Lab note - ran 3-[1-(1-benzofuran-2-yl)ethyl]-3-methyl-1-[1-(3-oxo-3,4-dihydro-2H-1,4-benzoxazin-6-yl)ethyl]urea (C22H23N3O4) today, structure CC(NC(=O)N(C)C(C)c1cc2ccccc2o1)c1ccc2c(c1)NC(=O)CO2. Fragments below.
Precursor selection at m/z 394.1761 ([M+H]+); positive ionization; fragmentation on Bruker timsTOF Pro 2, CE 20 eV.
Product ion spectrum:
high (30-100%): [145.066 [C10H9O+] / 176.072 [C10H10NO2+]]
mid (5-30%): [101.071 [C4H9N2O+] / 219.114 [C12H15N2O2+] / 394.178 [C22H24N3O4+]]
low (0-5%): [276.135 [C14H18N3O3+]]
Ion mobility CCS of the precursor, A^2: 193.2
